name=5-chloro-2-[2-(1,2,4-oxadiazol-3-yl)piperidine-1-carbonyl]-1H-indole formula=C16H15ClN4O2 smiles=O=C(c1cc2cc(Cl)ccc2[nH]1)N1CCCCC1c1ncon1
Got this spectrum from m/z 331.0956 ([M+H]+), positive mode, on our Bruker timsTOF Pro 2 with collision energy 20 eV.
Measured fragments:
weak (<5%): 126.103 [C6H12N3+],152.082 [C7H10N3O+] | medium (5-30%): 180.077 [C8H10N3O2+],261.079 [C14H14ClN2O+],331.096 [C16H16ClN4O2+] | strong (>30%): 84.081 [C5H10N+],154.098 [C7H12N3O+],178.006 [C9H5ClNO+]
CCS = 175.0
